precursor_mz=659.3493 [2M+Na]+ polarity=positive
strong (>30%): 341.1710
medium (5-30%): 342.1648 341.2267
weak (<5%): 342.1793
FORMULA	C15H22N6O2
INSTRUMENT	Bruker timsTOF Pro 2
COLLISION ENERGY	40 eV
CCS	262.7
